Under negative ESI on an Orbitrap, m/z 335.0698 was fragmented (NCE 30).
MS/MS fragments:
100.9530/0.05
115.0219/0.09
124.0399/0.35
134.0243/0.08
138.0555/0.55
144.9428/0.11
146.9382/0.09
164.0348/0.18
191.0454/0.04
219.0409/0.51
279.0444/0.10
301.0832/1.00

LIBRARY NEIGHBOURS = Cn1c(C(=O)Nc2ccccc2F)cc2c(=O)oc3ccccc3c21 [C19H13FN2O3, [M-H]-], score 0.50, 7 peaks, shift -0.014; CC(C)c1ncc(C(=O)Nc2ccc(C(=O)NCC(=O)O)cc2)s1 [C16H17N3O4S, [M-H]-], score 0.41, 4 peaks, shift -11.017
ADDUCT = [M-H]-
CANDIDATE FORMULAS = C16H9FN6O2 (-0.1 ppm), C9H19Cl2FN4O4 (+1.0 ppm), C15H19ClF2O2S (+2.5 ppm), C15H16N2O5S (-2.7 ppm), C15H22ClFOS2 (-4.1 ppm); 51 CHNOPSFCl formulas within 5 ppm
FORMULA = C15H16N2O5S
PRECURSOR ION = C15H15N2O5S-
FRAGMENTS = 301.0832 C15H13N2O5-; 219.0409 C10H7N2O4-; 138.0555 C7H8NO2-
RDBE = 9
SMILES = c1(NC(=O)CN2C(=O)C(C)SC(C)C2=O)ccc2c(c1)OCO2
